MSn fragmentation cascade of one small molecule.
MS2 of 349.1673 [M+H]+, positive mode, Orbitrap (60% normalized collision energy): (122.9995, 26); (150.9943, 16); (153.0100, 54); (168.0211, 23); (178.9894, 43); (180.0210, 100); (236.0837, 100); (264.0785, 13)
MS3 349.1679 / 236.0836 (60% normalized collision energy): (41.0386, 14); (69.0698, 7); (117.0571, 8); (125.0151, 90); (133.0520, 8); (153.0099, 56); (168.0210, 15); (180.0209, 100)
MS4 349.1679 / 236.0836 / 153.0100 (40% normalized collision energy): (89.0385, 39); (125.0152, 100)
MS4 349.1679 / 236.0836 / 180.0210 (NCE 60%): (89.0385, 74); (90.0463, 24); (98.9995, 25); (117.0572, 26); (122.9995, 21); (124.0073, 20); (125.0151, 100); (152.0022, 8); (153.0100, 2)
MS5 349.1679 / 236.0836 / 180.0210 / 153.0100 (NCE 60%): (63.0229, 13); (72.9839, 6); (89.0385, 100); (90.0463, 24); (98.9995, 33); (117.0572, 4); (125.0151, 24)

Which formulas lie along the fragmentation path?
C19H26ClN2O2+, minus C6H11NO gives C13H15ClNO+, minus C5H9N gives C8H6ClO+
C19H26ClN2O2+, minus C6H11NO gives C13H15ClNO+, minus C4H8 gives C9H7ClNO+, minus CHN gives C8H6ClO+
Formula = C19H25ClN2O2
Smiles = O=C(Cc1c(Cl)cccc1C(=O)N1CCCCC1)N1CCCCC1
